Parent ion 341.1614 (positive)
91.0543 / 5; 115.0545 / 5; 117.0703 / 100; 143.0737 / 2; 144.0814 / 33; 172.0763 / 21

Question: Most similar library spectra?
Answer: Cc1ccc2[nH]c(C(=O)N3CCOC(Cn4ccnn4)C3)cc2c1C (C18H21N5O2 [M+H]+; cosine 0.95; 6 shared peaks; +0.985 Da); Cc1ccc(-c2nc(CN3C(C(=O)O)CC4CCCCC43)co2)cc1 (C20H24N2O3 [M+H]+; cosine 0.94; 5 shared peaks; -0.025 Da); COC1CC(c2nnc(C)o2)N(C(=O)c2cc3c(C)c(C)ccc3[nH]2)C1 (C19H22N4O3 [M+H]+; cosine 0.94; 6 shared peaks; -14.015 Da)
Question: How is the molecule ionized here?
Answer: [M+H]+
Question: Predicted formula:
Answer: C18H20N4O3
Question: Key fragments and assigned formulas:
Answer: 172.0763 C11H10NO+, 144.0814 C10H10N+, 115.0545 C9H7+
Question: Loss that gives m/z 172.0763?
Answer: C7H11N3O2
Question: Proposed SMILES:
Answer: Cc1cc(C)c2cc(C(=O)N3CCOC(c4nnc(C)o4)C3)[nH]c2c1
Question: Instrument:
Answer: Bruker timsTOF Pro 2
Question: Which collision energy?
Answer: 60 eV
Question: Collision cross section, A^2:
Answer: 183.8
